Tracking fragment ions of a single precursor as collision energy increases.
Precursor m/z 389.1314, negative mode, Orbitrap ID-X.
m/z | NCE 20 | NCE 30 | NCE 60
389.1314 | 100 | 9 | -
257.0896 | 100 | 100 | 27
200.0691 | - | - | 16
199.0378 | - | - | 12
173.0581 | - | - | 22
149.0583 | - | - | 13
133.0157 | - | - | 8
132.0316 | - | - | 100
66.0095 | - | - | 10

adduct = [M-H]-
fragments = 200.0691 C8H6N7-; 132.0316 C5H2N5-
formula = C15H18N8O5
class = Purine nucleosides
smiles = C1(CO)OC(n2cnc3c(N)nc(-n4cc(C(=O)NC)cn4)nc32)C(O)C1O
name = Regadenoson
